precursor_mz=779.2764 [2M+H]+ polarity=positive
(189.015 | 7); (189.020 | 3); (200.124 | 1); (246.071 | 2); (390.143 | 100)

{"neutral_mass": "389.1351", "formula": "C20H18F3N3O2", "precursor_ion": "C40H37F6N6O4+", "fragments": "390.143 C20H19F3N3O2+", "name": "2-{4-[4-(trifluoromethoxy)benzoyl]-1,4-diazepan-1-yl}benzonitrile", "smiles": "N#Cc1ccccc1N1CCCN(C(=O)c2ccc(OC(F)(F)F)cc2)CC1", "instrument": "Bruker timsTOF Pro 2", "collision_energy": "40 eV", "ccs": "261.5"}
